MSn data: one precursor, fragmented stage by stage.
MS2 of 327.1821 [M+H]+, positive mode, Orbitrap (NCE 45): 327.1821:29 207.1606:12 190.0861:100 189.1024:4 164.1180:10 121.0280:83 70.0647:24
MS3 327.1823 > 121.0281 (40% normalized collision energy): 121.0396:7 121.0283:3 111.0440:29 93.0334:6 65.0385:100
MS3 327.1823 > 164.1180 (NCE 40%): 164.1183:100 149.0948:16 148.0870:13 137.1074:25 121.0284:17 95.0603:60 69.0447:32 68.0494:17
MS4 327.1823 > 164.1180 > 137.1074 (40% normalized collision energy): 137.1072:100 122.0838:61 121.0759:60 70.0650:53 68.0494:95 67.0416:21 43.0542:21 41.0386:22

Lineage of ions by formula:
C18H23N4O2+ -(C11H18N4)-> C7H5O2+
C18H23N4O2+ -(C9H9NO2)-> C9H14N3+ -(CHN)-> C8H13N2+
1. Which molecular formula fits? C18H22N4O2
2. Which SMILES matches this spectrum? CC(C)c1nccc(N2CCN(C(=O)c3cccc(O)c3)CC2)n1
